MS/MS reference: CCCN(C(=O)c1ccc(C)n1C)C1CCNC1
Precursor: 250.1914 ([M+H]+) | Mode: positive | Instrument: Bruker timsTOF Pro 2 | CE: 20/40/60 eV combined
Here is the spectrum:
1) 85.0397/2.3
2) 94.0654/6.7
3) 122.0605/100.0
4) 127.0869/4.4
5) 155.1186/8.8
6) 250.1922/8.5
Collision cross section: 161.7
